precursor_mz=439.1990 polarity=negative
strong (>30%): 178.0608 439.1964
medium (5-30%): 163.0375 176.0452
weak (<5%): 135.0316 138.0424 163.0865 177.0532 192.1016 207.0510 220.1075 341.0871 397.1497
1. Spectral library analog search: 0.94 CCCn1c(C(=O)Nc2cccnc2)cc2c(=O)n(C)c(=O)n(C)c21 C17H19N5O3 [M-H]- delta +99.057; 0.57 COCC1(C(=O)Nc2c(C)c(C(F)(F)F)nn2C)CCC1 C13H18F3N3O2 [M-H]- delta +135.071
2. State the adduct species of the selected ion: [M-H]-
3. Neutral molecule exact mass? 440.2060
4. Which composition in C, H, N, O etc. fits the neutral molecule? C23H28N4O5
5. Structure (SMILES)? CCCCOC(=O)c1ccc(NC(=O)c2cc3c(=O)n(C)c(=O)n(C)c3n2CCC)cc1
6. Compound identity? butyl 4-(1,3-dimethyl-2,4-dioxo-7-propyl-2,3,4,7-tetrahydro-1H-pyrrolo(2,3-d)pyrimidine-6-carboxamido)benzoate
7. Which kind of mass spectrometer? Orbitrap ID-X
8. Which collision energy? merged NCE 20/45/60
